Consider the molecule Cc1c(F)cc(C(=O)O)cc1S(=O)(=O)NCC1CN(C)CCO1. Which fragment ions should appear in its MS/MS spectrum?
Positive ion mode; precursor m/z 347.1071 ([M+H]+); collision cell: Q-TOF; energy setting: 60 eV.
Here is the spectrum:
Big peaks, 30-100% at m/z 125.040.
Mid-size peaks, 5-30% at m/z 153.035	114.092	97.045	96.081	95.030	88.076	82.065	77.039	70.066.
Small peaks, 0-5% at m/z 112.077	100.076.
Ion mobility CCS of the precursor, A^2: 170.6
